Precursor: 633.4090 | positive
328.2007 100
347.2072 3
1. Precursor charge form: [2M+Na]+
2. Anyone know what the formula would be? C17H27N3O2
3. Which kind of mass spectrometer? Bruker timsTOF Pro 2
4. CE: 20/40/60 eV combined
5. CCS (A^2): 266.8
